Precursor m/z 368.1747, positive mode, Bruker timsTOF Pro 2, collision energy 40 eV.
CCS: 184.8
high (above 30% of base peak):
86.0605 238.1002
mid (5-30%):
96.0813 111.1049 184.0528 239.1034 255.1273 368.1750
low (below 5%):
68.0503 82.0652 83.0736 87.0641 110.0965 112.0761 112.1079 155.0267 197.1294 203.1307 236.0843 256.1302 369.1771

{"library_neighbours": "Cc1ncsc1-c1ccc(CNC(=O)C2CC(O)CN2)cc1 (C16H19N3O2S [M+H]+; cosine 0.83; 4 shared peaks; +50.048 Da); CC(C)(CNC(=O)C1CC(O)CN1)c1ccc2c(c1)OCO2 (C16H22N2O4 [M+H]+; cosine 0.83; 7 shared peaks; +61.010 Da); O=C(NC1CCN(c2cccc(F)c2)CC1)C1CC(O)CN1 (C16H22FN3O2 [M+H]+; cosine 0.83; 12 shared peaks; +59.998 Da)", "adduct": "[M+H]+", "neutral_mass": "367.1663", "formula": "C18H26ClN3O3", "fragments": "255.1273 C13H20ClN2O+, 238.1002 C13H17ClNO+, 236.0843 C13H15ClNO+, 184.0528 C9H11ClNO+, 111.1049 C7H13N+, 96.0813 C6H10N+, 86.0605 C4H8NO+, 83.0736 C5H9N+", "groups": "amide, alcohol, secondary amine, tertiary amine, benzene ring, piperidine, pyrrolidine", "smiles": "O=C(NC1CCN(CCOc2ccc(Cl)cc2)CC1)C1CC(O)CN1"}
